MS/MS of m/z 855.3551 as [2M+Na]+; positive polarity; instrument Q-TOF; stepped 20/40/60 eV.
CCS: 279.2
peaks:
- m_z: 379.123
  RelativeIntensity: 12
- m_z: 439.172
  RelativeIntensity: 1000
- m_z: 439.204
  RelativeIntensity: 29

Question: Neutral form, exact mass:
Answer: 416.1824
Question: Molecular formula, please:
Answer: C22H23F3N4O
Question: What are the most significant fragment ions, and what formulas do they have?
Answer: 439.172 C22H23F3N4NaO+
